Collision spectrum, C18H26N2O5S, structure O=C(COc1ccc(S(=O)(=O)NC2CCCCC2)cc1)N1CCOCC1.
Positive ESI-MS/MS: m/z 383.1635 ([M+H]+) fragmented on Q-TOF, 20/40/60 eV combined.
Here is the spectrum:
284.059 100
301.085 61
100.076 43
128.071 37
383.163 17
86.060 14
286.057 9
186.023 8
107.049 6
303.085 5
88.076 5
114.055 4
72.045 4
106.041 4
83.086 3
75.023 3
Collision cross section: 205.9
